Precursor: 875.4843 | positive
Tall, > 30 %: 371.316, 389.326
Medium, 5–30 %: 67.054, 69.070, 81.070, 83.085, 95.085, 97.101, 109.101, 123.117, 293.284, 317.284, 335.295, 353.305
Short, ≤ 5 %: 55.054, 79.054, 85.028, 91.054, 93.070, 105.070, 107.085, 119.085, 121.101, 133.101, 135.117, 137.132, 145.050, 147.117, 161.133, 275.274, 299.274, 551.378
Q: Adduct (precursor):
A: [M+H]+
Q: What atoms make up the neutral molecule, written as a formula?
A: C40H74O20
Q: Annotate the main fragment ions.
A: 389.326 C22H45O5+, 371.316 C22H43O4+, 109.101 C8H13+, 97.101 C7H13+, 95.085 C7H11+, 81.070 C6H9+, 69.070 C5H9+, 67.054 C5H7+
Q: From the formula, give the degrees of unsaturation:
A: 4
Q: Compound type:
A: Fatty acyl glycosides
Q: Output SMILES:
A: CC(CCCCCC(CCCCCCCCCCCC(CC(=O)O)OC1OC(CO)C(O)C(O)C1O)OC1OC(CO)C(O)C(O)C1O)OC1OC(CO)C(O)C(O)C1O
Q: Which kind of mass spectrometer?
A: Orbitrap ID-X
Q: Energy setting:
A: merged NCE 15/20/60
